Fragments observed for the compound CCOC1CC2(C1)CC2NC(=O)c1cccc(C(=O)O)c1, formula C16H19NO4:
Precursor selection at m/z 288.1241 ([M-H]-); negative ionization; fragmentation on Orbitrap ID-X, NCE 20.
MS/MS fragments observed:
83.050 <12>; 120.045 <40>; 146.061 <11>; 161.048 <9>; 216.103 <7>; 244.134 <27>; 288.124 <100>
